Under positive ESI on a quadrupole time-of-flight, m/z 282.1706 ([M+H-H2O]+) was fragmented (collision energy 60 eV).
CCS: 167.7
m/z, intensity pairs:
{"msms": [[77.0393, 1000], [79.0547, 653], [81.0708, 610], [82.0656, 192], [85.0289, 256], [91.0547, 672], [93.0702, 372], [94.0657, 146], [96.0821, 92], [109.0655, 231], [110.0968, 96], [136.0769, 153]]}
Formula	C15H25NO5
Smiles	COCC1(C(=O)O)CCN(C(=O)CCC2CCC(C)O2)C1
